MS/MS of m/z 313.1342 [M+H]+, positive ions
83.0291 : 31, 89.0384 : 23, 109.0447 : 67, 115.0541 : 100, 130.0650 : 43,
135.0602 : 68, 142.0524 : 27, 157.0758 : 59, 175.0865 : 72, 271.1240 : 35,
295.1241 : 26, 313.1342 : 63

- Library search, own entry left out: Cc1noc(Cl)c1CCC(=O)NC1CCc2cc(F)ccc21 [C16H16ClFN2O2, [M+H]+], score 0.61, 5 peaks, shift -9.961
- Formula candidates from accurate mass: C15H21ClF4 (+0.4 ppm), C18H17FN2O2 (-1.5 ppm), C13H20N4O3S (+4.2 ppm); 23 CHNOPSFCl formulas within 5 ppm
- Empirical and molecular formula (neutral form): C18H17FN2O2
- Which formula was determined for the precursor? C18H18FN2O2+
- Identify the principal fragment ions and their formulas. 175.0865 C10H11N2O+; 135.0602 C9H8F+; 115.0541 C9H7+
- To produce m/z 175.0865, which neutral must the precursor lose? C8H7FO
- Structurally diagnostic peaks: 109.0447 = fluorobenzyl
- Ring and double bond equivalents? 11
- SMILES: c1c(NC(C)=O)cccc1NC(=O)C1(c2ccc(F)cc2)CC1
- Which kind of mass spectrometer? Orbitrap ID-X, MSn scans merged into one pseudo-MS2
- Collision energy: stepped or merged NCE 20/30/40/60
